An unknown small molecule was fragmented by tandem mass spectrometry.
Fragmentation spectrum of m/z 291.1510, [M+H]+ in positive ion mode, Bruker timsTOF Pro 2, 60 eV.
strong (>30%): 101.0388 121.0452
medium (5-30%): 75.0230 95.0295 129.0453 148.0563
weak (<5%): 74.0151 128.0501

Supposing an [M+H]+ ion, M works out to 291.1510 - 1.0073 = 290.1437 Da.
Within 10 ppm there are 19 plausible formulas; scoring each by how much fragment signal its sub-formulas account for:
C9H19FN8S -0.1 ppm, 52%
C18H23ClO -0.1 ppm, 49%
C16H19FN2O2 +2.3 ppm, 100%
C9H16F2N8O +7.6 ppm, 61%
C16H19FN2O2 is favoured by the fragmentation data (+2.3 ppm; RDBE 8).
Fragment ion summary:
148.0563 C9H7FN+, loss of C7H13NO2
95.0295 C6H4F+, loss of C10H16N2O2
75.0230 C6H3+, loss of C10H17FN2O2
Substructures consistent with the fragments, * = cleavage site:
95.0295 *c1cccc(F)c1
75.0230 *c1cccc(*)c1
Output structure CC1(C)COCCN1Cc1coc(-c2cccc(F)c2)n1, formula C16H19FN2O2.
